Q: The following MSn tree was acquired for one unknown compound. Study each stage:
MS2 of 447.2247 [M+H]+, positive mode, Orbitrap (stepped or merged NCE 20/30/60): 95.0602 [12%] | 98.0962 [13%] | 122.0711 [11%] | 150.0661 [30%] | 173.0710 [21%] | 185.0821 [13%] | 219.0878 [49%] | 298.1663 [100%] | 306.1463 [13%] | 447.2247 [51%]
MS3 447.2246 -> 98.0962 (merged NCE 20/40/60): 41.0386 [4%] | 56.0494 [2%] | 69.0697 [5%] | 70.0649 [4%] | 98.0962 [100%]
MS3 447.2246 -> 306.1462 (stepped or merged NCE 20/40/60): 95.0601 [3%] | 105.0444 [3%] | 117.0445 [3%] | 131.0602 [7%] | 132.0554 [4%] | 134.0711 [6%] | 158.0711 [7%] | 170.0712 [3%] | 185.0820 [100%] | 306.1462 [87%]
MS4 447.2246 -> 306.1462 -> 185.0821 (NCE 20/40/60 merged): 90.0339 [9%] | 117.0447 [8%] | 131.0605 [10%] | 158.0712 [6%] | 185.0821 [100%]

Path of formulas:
C23H27N8O2+ -(C17H15N7O2)-> C6H12N+
- Neutral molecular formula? C23H26N8O2
- Inferred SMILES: c12ccc(OCC3CCN(C(=O)c4ccc(-n5nc(C)cc5C)nn4)CC3)nn1cc(C)n2
